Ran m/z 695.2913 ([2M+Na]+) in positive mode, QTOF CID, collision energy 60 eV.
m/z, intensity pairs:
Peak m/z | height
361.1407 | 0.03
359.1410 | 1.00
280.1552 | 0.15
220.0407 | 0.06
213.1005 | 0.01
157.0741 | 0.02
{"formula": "C17H24N2O3S", "fragments": "220.0407 C9H11NNaO2S+", "groups": "amide; aniline nitrogen; sulfonamide; benzene ring", "smiles": "C12CCC(C1)CC2C(=O)NC(C)c1ccccc1NS(C)(=O)=O", "name": "N-[1-(2-methanesulfonamidophenyl)ethyl]bicyclo[2.2.1]heptane-2-carboxamide"}
